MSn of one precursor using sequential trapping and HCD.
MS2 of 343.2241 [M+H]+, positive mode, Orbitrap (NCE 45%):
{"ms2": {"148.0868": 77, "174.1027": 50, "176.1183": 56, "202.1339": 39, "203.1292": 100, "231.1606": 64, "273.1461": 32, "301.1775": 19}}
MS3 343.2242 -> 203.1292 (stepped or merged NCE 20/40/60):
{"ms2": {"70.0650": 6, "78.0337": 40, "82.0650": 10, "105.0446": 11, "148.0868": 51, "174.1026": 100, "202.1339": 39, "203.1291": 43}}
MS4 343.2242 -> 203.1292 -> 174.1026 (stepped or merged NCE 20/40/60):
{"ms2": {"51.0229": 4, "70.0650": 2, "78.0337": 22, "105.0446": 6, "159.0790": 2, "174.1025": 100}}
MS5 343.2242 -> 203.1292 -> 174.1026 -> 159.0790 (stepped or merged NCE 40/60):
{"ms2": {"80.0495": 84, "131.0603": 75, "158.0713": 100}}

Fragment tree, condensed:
C18H27N6O+ -(C7H12N2O)-> C11H15N4+ -(CH3N)-> C10H12N3+ -(CH3)-> C9H9N3+
Give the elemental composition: C18H26N6O
Please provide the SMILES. n1oc(CN2CCN(c3cc(C4CCC4)ncn3)CC2)nc1C(C)C
